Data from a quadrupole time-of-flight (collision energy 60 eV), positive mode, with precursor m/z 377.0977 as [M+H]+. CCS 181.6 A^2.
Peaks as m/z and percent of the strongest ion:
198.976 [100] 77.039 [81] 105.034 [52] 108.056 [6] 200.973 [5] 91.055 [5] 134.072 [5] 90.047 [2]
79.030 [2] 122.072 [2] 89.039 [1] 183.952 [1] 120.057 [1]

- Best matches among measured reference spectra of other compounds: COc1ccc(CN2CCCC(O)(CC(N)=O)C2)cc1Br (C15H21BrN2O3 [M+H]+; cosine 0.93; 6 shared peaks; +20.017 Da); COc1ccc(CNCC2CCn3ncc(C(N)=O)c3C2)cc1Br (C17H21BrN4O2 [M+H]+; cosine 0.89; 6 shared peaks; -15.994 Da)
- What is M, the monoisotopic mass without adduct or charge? 376.0899
- What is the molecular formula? C17H21BrN4O
- Molecular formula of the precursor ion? C17H22BrN4O+
- Peak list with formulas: 198.976 C8H8BrO+, 134.072 C7H8N3+, 108.056 C5H6N3+, 105.034 C7H5O+, 91.055 C7H7+, 77.039 C6H5+
- Neutral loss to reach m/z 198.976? C9H14N4
- SMILES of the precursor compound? c1cc(CNC2CCN(c3ncccn3)CC2)cc(Br)c1OC
